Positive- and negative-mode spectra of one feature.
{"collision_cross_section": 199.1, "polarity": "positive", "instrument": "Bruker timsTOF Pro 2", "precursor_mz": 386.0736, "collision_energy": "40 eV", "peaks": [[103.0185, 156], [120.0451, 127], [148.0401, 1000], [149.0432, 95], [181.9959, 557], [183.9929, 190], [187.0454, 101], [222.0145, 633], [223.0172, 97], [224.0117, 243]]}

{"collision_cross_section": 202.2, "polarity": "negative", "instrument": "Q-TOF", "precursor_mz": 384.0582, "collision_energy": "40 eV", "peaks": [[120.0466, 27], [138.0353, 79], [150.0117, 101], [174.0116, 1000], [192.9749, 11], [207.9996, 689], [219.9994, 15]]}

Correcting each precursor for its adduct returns 385.0663 from 386.0736 as [M+H]+; 385.0655 from 384.0582 as [M-H]-.
FORMULA: C19H16ClN3O2S
FRAGMENTS: from the [M-H]- precursor, 207.9996 C10H7ClNS-
SMILES: Cc1sc(CNC(=O)c2ccc(C(N)=O)cc2)nc1-c1ccc(Cl)cc1
NAME: N1-{[4-(4-chlorophenyl)-5-methyl-1,3-thiazol-2-yl]methyl}benzene-1,4-dicarboxamide
